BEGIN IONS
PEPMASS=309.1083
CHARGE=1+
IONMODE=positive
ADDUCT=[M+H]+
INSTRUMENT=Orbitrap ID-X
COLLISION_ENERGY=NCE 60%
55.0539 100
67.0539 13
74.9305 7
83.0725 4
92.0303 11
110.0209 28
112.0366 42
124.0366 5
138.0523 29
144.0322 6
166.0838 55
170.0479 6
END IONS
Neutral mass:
308.1016
Write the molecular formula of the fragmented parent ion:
C12H17ClF3N4+
Main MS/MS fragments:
166.0838 C7H11F3N+, 138.0523 C5H7F3N+, 112.0366 C3H5F3N+, 110.0209 C3H3F3N+, 55.0539 C4H7+
State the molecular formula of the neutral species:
C12H16ClF3N4
Substructure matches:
tertiary amine; aniline nitrogen; piperidine; pyrimidine; trifluoromethyl; aryl chloride
Structure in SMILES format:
CN(c1ncc(Cl)cn1)C1CCN(CC(F)(F)F)CC1
